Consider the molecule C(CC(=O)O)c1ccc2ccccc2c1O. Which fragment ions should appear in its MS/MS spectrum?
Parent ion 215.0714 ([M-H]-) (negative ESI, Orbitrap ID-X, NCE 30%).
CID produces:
strong (>30%): 171.0809 [C12H11O-]
medium (5-30%): 156.0576 [C11H8O-] 197.0604 [C13H9O2-]
weak (<5%): 215.0710 [C13H11O3-] 41.0029 [C2HO-]
